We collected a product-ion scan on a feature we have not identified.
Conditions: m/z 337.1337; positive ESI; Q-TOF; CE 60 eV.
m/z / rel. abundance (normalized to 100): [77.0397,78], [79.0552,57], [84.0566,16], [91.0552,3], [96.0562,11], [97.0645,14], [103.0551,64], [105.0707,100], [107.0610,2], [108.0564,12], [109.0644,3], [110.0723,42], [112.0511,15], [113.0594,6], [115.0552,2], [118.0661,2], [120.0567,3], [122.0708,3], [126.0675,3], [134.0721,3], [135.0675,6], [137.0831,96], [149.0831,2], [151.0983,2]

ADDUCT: [M+H]+
FORMULA: C15H20N4O3S
SMILES: CCc1ccccc1S(=O)(=O)N1CCOC(c2nc(C)n[nH]2)C1
